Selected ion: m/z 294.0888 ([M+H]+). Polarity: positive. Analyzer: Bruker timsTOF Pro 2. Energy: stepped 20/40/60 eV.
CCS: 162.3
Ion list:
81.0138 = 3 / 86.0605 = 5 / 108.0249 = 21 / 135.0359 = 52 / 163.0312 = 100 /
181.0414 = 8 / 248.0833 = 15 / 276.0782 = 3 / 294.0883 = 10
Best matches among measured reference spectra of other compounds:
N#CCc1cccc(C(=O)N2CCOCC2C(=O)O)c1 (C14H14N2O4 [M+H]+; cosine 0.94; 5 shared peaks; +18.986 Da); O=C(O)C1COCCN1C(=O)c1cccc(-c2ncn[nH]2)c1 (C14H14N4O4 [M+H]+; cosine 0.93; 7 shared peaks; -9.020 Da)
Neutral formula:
C13H12FN3O4
Fragment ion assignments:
248.0833 C12H11FN3O2+, 163.0312 C8H4FN2O+, 135.0359 C7H4FN2+, 86.0605 C4H8NO+
Identify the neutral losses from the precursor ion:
CH2O2 (formic acid (or H2O + CO)) to 248.0833
Structure, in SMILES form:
O=C(O)C1COCCN1C(=O)c1cc(F)cc2[nH]cnc12
